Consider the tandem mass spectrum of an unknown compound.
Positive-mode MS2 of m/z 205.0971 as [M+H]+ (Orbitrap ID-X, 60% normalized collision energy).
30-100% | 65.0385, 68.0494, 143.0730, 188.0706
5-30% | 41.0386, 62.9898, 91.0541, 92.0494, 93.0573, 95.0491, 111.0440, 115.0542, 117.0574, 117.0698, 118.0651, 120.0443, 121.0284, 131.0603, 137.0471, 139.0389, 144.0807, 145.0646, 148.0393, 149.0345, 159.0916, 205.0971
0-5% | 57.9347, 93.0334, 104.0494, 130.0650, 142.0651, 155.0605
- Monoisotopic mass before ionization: 204.0899
- Elemental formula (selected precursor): C11H13N2O2+
- Major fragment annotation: 188.0706 C11H10NO2+; 159.0916 C10H11N2+; 144.0807 C10H10N+; 143.0730 C10H9N+; 121.0284 C7H5O2+; 95.0491 C6H7O+; 68.0494 C4H6N+; 41.0386 C3H5+
- Suggest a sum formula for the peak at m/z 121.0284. C7H5O2+
- Which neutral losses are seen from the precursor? H3N (ammonia) to 188.0706; CH2O2 (formic acid (or H2O + CO)) to 159.0916
- Formula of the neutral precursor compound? C11H12N2O2
- From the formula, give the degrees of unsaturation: 7
- Structural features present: carboxylic acid, aniline nitrogen, benzene ring
- Top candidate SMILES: O=C(O)c1ccc(NC2=NCCC2)cc1
